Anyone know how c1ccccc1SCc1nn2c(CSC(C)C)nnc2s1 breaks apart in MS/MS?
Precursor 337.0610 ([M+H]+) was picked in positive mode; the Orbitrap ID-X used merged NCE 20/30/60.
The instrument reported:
337.061 63 C14H17N4S3+
295.014 6 C11H11N4S3+
261.026 62 C11H9N4S2+
228.050 6 C8H12N4S2+
154.031 7 C5H6N4S+
114.012 7
83.990 100
56.979 8 C2HS+
